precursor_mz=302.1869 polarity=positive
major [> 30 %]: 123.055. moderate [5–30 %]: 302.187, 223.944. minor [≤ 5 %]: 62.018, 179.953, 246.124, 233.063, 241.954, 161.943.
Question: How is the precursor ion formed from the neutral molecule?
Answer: [M+H]+
Question: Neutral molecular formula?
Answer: C17H23N3O2
Question: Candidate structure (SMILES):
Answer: Cc1c(C(=O)Nc2cc(C(C)(C)C)ccc2OC)cnn1C
Question: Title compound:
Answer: N-(5-tert-butyl-2-methoxyphenyl)-1,5-dimethyl-1H-pyrazole-4-carboxamide
Question: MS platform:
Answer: Orbitrap ID-X
Question: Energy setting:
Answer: NCE 20%
